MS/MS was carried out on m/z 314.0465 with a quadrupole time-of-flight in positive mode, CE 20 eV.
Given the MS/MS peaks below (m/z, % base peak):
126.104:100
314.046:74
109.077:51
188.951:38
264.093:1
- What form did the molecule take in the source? [M+H]+
- Provide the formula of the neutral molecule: C13H13Cl2N3O2
- What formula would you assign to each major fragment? 188.951 C7H3Cl2O2+; 126.104 C6H12N3+; 109.077 C6H9N2+
- Double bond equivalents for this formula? 8
- Give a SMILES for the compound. Cn1cc(CCNC(=O)c2c(O)cc(Cl)cc2Cl)cn1
